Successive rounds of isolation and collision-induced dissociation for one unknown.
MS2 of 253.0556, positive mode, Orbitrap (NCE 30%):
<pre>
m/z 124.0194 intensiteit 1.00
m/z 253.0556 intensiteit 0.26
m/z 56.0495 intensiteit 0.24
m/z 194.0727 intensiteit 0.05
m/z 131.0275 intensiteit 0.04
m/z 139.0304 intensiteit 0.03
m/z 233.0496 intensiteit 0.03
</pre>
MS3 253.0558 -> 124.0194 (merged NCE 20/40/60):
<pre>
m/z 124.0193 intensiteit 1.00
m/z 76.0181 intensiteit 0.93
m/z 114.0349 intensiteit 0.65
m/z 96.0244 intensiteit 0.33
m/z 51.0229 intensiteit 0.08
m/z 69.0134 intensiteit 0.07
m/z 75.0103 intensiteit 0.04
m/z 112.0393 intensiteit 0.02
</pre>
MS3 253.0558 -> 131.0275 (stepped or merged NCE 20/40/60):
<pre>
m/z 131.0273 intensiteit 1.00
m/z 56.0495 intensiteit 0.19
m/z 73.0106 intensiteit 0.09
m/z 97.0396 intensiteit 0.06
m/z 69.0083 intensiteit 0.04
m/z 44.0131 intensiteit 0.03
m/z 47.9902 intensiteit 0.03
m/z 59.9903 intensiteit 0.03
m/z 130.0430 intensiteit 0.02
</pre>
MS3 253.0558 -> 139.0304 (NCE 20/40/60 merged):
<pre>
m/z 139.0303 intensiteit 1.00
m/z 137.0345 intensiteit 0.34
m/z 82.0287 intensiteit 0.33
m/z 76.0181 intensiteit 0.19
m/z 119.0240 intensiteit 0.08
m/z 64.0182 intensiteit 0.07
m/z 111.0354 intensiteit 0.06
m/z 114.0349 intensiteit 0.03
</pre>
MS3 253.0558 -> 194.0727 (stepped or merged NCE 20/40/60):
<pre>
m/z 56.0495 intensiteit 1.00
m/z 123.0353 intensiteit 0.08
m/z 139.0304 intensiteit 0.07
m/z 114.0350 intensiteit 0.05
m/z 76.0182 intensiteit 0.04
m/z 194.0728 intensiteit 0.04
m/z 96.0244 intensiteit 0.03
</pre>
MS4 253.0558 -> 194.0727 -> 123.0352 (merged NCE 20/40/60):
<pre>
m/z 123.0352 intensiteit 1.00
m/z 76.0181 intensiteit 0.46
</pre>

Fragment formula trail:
C10H10FN4OS+ -(C4H7N3S)-> C6H3FNO+
C10H10FN4OS+ -(C4H6N2S)-> C6H4FN2O+
C10H10FN4OS+ -(CHNS)-> C9H9FN3O+ -(C3H5NO)-> C6H4FN2+
Which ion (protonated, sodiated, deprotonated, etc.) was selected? [M+H]+. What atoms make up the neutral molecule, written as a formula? C10H9FN4OS. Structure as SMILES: CCc1nnc(NC(=O)c2ccc(F)nc2)s1.
